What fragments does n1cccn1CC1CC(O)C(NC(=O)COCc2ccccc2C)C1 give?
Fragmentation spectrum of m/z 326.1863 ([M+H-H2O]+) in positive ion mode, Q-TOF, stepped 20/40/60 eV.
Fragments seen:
+++ [>30%]: 105.0703 [C8H9+],137.0716 [C7H9N2O+],326.1870 [C19H24N3O2+]
++ [5-30%]: 77.0387 [C6H5+],79.0542 [C6H7+],103.0540 [C8H7+],122.0478,224.0854,252.0812
+ [<5%]: 69.0451 [C3H5N2+],94.0535 [C5H6N2+],147.0924 [C9H11N2+]
CCS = 177.4
